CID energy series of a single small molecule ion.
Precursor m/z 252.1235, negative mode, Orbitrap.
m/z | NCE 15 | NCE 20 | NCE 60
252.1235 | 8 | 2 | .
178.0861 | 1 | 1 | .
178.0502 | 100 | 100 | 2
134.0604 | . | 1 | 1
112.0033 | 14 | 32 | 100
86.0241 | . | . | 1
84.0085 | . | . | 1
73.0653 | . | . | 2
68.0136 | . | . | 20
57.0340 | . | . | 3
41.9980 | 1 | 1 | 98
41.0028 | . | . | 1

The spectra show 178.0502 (C9H8NO3-) as the strongest signal at low energy, with 112.0033 (C4H2NO3-) taking its place at high energy.
{"adduct": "[M-H]-", "fragments": "178.0502 C9H8NO3-; 112.0033 C4H2NO3-; 68.0136 C3H2NO-; 41.9980 CNO-", "formula": "C13H19NO4", "smiles": "CC(C)(C)OC(=O)NC1C2C=CC(C2)C1C(=O)O"}
